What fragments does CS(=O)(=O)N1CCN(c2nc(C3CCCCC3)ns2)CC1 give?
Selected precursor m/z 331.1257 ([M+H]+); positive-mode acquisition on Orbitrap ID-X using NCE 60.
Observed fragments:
m/z 59.990[353] | 83.061[1000] | 83.086[511] | 88.022[511] | 115.033[345] | 142.069[419] | 184.091[790] | 195.027[628].
